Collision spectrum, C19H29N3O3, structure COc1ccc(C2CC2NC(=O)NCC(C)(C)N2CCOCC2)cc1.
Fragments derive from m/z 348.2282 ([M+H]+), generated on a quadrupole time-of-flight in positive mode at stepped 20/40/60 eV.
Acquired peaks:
88.076: 7 [C4H10NO+]
91.055: 16 [C7H7+]
107.050: 4 [C7H7O+]
115.055: 6 [C9H7+]
117.071: 5 [C9H9+]
119.086: 2 [C9H11+]
121.065: 30 [C8H9O+]
132.057: 5
134.061: 2 [C8H8NO+]
147.081: 35 [C10H11O+]
149.084: 3 [C9H11NO+]
159.149: 3 [C8H19N2O+]
164.108: 48 [C10H14NO+]
185.129: 3 [C9H17N2O2+]
261.161: 49 [C15H21N2O2+]
348.229: 100 [C19H30N3O3+]
